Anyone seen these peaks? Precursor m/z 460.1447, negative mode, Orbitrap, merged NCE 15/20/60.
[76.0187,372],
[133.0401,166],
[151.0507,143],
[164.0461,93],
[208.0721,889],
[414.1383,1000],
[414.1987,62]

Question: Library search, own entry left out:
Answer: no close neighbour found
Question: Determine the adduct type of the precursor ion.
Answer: [M+HCOO]-
Question: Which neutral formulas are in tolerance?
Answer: C20H19F2N5O3 (+2.2 ppm), C13H27FN5O5PS (+2.5 ppm), C11H26Cl2F3N7O2 (-2.9 ppm); 77 CHNOPSFCl formulas within 5 ppm
Question: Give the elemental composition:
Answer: C20H19F2N5O3
Question: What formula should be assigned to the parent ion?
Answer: C21H20F2N5O5-
Question: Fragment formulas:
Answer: 414.1383 C20H18F2N5O3-
Question: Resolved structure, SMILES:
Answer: Cn1c(=O)c2cc(C(=O)NC3CCN(c4ccc(F)cc4F)C3)cnc2n(C)c1=O
